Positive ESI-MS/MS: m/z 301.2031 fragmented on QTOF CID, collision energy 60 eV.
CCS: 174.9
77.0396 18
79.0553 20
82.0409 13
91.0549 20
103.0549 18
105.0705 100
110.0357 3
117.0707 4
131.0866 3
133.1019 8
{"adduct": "[M+H]+", "neutral_mass": "300.1950", "candidate_formulas": "C14H25FN4O2 (-1.1 ppm), C17H24N4O (+2.7 ppm), C11H26F2N4O3 (-4.9 ppm), C16H28O5 (+7.2 ppm); 11 CHNOPSFCl formulas within 10 ppm", "formula": "C17H24N4O", "smiles": "CCc1ccc(CCNC(=O)Cc2nncn2C(C)C)cc1"}
